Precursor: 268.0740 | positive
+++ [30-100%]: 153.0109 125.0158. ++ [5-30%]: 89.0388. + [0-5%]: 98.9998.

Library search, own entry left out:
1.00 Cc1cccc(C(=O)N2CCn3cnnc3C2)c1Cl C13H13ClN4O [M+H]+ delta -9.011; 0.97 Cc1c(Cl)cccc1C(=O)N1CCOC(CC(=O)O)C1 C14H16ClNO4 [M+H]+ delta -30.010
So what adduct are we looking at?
[M+H]+
Which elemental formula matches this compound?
C13H14ClNO3
Any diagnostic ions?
125.0158 = chlorobenzyl
Structure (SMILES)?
Cc1cc(Cl)ccc1C(=O)N1CCC(C(=O)O)C1
What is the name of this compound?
1-(4-chloro-2-methylbenzoyl)pyrrolidine-3-carboxylic acid
Instrument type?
Bruker timsTOF Pro 2
Which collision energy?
40 eV
CCS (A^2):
158.0
